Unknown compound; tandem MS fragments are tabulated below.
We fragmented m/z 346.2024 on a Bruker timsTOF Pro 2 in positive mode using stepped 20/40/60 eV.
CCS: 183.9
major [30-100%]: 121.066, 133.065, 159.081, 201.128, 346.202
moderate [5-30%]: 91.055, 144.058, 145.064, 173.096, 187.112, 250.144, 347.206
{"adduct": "[M+H]+", "formula": "C20H27NO4", "groups": "amide, alcohol, methoxy, benzene ring, pyrrolidine", "smiles": "c1cc(C2(C(=O)N3CC(O)C(CO)C3)CC3(CCC3)C2)ccc1OC"}
